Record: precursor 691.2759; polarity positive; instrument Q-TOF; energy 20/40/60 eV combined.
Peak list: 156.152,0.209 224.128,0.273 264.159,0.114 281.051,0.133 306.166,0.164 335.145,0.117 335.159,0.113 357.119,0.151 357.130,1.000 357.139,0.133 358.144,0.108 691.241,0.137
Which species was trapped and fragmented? [2M+Na]+. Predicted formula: C19H18N4O2. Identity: 2-methyl-5-{3-phenyl-5H,6H,7H,8H-[1,2,4]triazolo[4,3-a]pyrazine-7-carbonyl}phenol. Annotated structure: Cc1ccc(C(=O)N2CCn3c(nnc3-c3ccccc3)C2)cc1O.
